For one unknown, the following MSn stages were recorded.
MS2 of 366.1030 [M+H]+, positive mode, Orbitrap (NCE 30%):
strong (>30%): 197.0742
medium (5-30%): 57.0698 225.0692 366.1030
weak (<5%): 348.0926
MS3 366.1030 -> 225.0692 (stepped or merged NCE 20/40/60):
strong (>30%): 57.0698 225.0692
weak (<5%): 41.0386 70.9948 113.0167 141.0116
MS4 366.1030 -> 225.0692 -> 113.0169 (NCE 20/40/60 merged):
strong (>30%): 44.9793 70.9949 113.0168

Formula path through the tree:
C17H21ClN3O2S+ -(C7H8ClN)-> C10H13N2O2S+ -(C6H8O2)-> C4H5N2S+
Question: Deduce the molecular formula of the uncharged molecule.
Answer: C17H20ClN3O2S
Question: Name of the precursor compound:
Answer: N-(4-{[(3-chloro-4-methylphenyl)carbamoyl]methyl}-1,3-thiazol-2-yl)-2,2-dimethylpropanamide
Question: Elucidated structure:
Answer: Cc1ccc(NC(=O)Cc2csc(NC(=O)C(C)(C)C)n2)cc1Cl
